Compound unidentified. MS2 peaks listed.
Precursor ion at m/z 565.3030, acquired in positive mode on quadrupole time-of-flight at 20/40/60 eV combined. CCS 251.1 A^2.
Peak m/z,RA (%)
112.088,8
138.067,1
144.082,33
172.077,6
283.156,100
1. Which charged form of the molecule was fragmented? [2M+H]+
2. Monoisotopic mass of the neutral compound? 282.1481
3. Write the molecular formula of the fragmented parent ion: C32H37N8O2+
4. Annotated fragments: 283.156 C16H19N4O+, 172.077 C11H10NO+, 144.082 C10H10N+, 112.088 C5H10N3+
5. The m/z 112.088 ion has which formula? C5H10N3+
6. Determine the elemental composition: C16H18N4O
7. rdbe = 10
8. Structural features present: amide; benzene ring; indole; pyrazole
9. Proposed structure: CCc1cc(NC(=O)Cc2cn(C)c3ccccc23)[nH]n1
